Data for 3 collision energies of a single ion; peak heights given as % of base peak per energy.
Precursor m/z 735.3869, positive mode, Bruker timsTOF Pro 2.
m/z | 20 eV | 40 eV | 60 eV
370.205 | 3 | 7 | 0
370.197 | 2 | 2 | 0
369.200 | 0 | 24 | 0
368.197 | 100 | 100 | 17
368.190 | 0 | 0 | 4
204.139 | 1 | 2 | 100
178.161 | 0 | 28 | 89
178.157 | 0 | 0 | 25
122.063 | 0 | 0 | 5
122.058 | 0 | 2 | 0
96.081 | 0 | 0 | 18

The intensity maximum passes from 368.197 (C21H26N3O3+) at low energy to 204.139 (C13H18NO+) at high energy.
ADDUCT: [2M+H]+
FRAGMENTS: 368.197 C21H26N3O3+; 204.139 C13H18NO+; 96.081 C6H10N+
FORMULA: C21H25N3O3
SMILES: Cc1cc(C(=O)Nc2ccc3c(c2)NC(=O)CO3)c(C)n1C1CCCCC1
